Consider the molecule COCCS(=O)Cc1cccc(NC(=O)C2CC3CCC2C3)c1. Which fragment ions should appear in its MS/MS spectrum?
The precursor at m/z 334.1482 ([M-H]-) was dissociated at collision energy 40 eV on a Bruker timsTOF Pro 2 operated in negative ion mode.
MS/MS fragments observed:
peak_list <- data.frame(mz = c(105.0590, 132.0461, 227.1318),
  i = c(8, 16, 100))
